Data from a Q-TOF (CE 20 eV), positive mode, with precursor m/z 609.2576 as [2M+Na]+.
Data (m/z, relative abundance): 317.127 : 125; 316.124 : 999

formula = C15H17F2N3O
precursor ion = C30H34F4N6NaO2+
rdbe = 8
